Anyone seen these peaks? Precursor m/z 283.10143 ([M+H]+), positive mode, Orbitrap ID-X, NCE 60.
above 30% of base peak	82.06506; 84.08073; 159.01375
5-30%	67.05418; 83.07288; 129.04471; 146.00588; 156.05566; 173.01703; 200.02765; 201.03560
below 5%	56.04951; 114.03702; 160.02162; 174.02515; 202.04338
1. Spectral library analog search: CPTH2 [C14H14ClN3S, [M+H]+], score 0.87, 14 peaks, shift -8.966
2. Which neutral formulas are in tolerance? C16H20Cl2 (-0.2 ppm), C15H14N4S (+0.8 ppm), C10H17F2N2O3P (-1.2 ppm), C12H21ClFO2P (-3.6 ppm), C13H21Cl2FO (-4.2 ppm); 16 CHNOPSFCl formulas within 5 ppm
3. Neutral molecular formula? C15H14N4S
4. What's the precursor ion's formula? C15H15N4S+
5. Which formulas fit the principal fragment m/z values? 201.03560 C10H7N3S+, 159.01375 C9H5NS+, 84.08073 C5H10N+, 82.06506 C5H8N+, 67.05418 C5H7+
6. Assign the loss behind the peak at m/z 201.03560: C5H8N
7. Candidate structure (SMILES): C1CCC(=NNc2nc(-c3ccc(C#N)cc3)cs2)C1
8. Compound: Remodelin
